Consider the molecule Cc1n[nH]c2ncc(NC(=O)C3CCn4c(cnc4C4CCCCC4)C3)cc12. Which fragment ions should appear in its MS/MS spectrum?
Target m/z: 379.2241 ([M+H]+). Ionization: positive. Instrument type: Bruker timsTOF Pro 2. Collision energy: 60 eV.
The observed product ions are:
**MAJOR, over 30%** 94.0659,121.0771,163.1239,203.1550
**MODERATE, 5 to 30%** 81.0454,104.0503,120.0579,135.0928,147.0677,149.0802,149.1081,161.1081,164.1310,175.1240,297.1469,379.2252
Collision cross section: 203.6
